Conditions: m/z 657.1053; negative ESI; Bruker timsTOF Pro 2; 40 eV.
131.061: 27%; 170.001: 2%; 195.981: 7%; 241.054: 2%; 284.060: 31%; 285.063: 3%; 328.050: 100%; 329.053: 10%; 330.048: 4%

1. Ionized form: [2M-H]-
2. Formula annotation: C16H12ClN3O3
3. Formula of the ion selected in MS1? C32H23Cl2N6O6-
4. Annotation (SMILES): O=C(Cc1n[nH]c2ccccc12)Nc1cc(Cl)cc(C(=O)O)c1
